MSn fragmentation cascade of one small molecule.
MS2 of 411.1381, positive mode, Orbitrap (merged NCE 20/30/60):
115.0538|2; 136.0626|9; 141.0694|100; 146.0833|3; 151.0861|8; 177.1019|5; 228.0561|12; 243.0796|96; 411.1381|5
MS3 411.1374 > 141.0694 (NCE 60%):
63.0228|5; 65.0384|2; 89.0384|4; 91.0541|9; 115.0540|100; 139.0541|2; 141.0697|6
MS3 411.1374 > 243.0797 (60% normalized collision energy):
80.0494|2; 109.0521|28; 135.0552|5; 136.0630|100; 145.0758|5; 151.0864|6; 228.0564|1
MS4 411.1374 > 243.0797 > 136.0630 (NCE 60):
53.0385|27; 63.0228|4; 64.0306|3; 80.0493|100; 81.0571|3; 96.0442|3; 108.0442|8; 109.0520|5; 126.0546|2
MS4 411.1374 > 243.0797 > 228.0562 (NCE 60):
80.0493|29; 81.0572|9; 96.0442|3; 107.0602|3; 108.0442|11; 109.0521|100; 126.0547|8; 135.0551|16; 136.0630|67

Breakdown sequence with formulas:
C22H23N2O4S+ -(C12H8O)-> C10H15N2O3S+ -(C3H7O2S)-> C7H8N2O+
C22H23N2O4S+ -(C12H8O)-> C10H15N2O3S+ -(CH3)-> C9H12N2O3S+
Adduct: [M+H]+
Formula: C22H22N2O4S
Smiles: COc1ccc(N2CCCS2(=O)=O)cc1NC(=O)Cc1cccc2ccccc12
